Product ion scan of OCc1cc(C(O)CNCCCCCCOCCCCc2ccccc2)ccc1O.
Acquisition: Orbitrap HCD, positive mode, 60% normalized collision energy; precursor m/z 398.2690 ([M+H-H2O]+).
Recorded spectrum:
mass/charge	RelativeIntensity
91.0538	100
55.0539	21
105.0694	14
133.0644	14
135.0800	8
121.0643	7
148.0752	7
